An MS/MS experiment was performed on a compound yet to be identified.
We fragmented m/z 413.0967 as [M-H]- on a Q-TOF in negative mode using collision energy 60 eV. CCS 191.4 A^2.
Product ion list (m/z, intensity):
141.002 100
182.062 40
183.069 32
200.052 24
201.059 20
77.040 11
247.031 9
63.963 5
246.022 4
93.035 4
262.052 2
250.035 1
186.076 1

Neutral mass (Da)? 414.1050
Parent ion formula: C21H18FN2O4S-
Suggest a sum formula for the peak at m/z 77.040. C6H5-
What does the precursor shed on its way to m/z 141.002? C15H13FN2O2
So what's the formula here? C21H19FN2O4S
What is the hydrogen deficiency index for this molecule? 13
Structure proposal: COc1ccccc1N(CC(=O)Nc1cccc(F)c1)S(=O)(=O)c1ccccc1
